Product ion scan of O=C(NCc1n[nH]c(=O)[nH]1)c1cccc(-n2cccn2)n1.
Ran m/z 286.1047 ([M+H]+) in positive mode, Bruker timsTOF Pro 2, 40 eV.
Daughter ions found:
# High (>30%)
117.045 [C7H5N2+] 144.056 [C8H6N3+]
# Mid (5-30%)
98.035 [C3H4N3O+] 171.068 [C9H7N4+]
# Low (<5%)
90.034 [C6H4N+] 172.052 [C9H6N3O+]
Collision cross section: 158.7
